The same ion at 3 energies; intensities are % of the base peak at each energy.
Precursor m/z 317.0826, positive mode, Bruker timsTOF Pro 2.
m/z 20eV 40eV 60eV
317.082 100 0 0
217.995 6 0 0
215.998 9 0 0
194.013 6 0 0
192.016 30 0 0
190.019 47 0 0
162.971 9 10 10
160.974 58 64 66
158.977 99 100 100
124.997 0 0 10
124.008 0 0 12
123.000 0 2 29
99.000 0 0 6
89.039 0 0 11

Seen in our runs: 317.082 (C14H19Cl2N2O2+) tops the low-energy scan, 158.977 (C7H5Cl2+) tops the high-energy scan.
adduct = [M+H]+
fragments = 190.019 C8H10Cl2N+; 158.977 C7H5Cl2+; 124.008 C7H5Cl+; 123.000 C7H4Cl+; 89.039 C7H5+
formula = C14H18Cl2N2O2
name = 1-[(3,5-dichlorophenyl)methyl]-1-methyl-3-[(oxolan-3-yl)methyl]urea
smiles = CN(Cc1cc(Cl)cc(Cl)c1)C(=O)NCC1CCOC1
